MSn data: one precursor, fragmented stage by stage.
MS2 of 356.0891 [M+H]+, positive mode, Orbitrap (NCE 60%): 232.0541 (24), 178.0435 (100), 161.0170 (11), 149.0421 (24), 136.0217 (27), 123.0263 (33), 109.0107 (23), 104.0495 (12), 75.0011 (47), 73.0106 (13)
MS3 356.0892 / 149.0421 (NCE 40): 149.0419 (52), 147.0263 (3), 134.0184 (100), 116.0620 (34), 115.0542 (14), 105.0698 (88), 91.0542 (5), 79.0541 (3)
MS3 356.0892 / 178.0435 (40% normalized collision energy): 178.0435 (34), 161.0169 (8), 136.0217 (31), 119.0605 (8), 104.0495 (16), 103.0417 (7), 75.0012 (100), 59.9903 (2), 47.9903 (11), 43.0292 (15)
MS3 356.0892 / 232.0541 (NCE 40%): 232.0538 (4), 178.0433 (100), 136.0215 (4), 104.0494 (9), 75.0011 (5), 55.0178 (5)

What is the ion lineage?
C18H18N3OS2+, minus C9H9N3OS gives C9H9S+
C18H18N3OS2+, minus C10H10OS gives C8H8N3S+
C18H18N3OS2+, minus C7H8S gives C11H10N3OS+
1. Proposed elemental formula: C18H17N3OS2
2. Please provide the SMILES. CCC(Sc1ccccc1)C(=O)Nc1nnc(-c2ccccc2)s1
